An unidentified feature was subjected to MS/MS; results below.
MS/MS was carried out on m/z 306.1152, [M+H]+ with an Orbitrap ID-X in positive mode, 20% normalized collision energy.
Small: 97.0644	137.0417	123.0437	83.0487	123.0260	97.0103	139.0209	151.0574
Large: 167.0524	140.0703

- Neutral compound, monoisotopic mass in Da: 305.1086
- Ion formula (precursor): C16H20NO3S+
- Can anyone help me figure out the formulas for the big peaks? 167.0524 C9H11OS+, 140.0703 C7H10NO2+, 137.0417 C8H9S+, 97.0644 C6H9O+
- Can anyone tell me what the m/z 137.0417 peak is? C8H9S+
- Precursor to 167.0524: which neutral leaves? C7H9NO2
- Formula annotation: C16H19NO3S
- Unsaturation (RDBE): 8
- What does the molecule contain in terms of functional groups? amide, furan, thiophene
- SMILES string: Cc1cc(C(=O)NC2(c3cccs3)CCOCC2)c(C)o1
